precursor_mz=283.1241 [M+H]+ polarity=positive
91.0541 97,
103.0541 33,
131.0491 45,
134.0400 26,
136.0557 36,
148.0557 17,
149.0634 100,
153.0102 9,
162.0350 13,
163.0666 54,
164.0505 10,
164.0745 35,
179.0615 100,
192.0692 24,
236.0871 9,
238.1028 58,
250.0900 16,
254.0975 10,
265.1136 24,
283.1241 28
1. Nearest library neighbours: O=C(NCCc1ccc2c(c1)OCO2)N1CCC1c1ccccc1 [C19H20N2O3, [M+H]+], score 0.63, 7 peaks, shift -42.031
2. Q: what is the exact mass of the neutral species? 282.1168
3. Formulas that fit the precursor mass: C17H15FN2O (-0.1 ppm), C11H23ClN2O2S (-0.2 ppm), C9H17ClF2N6 (-1.1 ppm), C9H19FN4O3S (+2.2 ppm), C8H18N4O7 (-2.6 ppm); 12 CHNOPSFCl formulas within 5 ppm
4. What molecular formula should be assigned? C17H15FN2O
5. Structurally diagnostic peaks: 91.0541 = benzyl/tropylium
6. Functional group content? lactam; benzene ring; aryl fluoride
7. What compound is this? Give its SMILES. CC1=NC(Cc2ccccc2)C(=O)Nc2ccc(F)cc21
8. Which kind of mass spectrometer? Orbitrap ID-X
9. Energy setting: NCE 45%
